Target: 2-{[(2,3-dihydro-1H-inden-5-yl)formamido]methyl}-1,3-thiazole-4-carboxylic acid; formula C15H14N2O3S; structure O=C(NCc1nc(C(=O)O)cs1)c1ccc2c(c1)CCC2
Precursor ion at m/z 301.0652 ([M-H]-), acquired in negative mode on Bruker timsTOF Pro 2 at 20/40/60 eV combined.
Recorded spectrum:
#mass | Relative intensity
257.075 | 100.0
216.048 | 52.1
71.990 | 16.6
112.011 | 16.4
97.994 | 15.1
184.076 | 8.5
